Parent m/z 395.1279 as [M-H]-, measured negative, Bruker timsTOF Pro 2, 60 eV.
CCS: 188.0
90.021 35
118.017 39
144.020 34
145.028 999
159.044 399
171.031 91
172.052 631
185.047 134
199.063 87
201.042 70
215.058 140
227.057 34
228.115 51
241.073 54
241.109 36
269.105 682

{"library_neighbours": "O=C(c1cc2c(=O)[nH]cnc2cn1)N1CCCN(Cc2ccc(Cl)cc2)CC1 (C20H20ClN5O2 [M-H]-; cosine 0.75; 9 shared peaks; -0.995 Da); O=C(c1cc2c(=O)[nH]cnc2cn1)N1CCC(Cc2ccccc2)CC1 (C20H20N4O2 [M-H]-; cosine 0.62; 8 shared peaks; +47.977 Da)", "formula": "C21H21ClN4O2", "smiles": "c1(=O)[nH]cnc2cnc(C(=O)N3CCCCCC3Cc3ccccc3Cl)cc12"}
